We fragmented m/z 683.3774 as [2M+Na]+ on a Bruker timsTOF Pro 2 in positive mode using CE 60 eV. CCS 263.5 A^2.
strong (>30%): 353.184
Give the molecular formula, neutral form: C19H26N2O3
Peak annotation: 353.184 C19H26N2NaO3+
How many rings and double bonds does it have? 8
